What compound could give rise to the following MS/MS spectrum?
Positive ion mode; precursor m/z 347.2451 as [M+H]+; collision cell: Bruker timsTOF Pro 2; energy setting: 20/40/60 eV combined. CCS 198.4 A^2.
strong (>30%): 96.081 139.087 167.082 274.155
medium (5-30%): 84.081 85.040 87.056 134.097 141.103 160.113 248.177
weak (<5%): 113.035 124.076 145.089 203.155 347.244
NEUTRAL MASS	346.2369
DIAGNOSTIC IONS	84.081 = tetrahydropyridinium (piperidine type)
FORMULA	C19H30N4O2
SMILES	Cc1ccc(NC2CCN(CC(=O)NC(=O)NC(C)(C)C)CC2)cc1
